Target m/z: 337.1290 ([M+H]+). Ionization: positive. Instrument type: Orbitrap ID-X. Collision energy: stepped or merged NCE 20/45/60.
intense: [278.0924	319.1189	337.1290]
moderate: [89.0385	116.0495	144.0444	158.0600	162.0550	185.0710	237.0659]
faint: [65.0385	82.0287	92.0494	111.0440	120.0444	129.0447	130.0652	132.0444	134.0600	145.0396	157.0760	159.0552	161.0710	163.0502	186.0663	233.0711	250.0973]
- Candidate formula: C18H16N4O3
- Notes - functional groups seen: carboxylic acid, phenol, aniline nitrogen, benzene ring, pyrimidine
- Resolved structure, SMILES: Cc1cc(Nc2ccccc2C(=O)O)nc(Nc2cccc(O)c2)n1
